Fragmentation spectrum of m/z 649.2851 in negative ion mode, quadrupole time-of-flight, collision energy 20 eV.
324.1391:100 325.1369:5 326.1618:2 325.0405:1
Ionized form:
[2M-H]-
Computed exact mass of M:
325.1460
Give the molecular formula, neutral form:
C15H23N3O3S
